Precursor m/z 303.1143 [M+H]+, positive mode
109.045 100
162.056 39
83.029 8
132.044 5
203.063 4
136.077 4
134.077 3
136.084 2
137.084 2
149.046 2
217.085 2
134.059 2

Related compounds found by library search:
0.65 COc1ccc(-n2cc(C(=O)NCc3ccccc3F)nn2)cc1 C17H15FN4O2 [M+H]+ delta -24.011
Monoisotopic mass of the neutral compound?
302.1067
Empirical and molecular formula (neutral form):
C16H15FN2O3
Informative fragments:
109.045 = fluorobenzyl
Putative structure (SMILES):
COc1ccc(NC(=O)C(=O)NCc2ccc(F)cc2)cc1
Give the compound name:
N'-[(4-fluorophenyl)methyl]-N-(4-methoxyphenyl)ethanediamide
MS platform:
Bruker timsTOF Pro 2
Which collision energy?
40 eV
CCS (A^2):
165.6
